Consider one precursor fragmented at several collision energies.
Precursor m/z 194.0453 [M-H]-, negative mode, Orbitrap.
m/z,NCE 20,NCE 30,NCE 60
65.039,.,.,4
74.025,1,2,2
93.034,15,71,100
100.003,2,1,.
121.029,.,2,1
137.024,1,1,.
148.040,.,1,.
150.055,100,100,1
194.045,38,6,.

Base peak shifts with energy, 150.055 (C8H8NO2-) first, then 93.034 (C6H5O-) at the top of the ramp.
Formula	C9H9NO4
Class	Carboxylic acids and derivatives
Smiles	O=C(O)CNC(=O)c1ccccc1O
Name	Salicyluric acid
